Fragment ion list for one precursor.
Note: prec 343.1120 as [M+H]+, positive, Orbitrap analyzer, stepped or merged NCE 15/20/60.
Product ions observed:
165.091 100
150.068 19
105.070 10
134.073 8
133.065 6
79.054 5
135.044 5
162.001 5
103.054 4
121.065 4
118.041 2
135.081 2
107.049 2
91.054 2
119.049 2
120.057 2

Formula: C18H18N2O3S
Groups: amide; methoxy; benzene ring; thiazole
Smiles: c1cc2ncsc2cc1C(=O)NC(C)c1ccc(OC)c(OC)c1
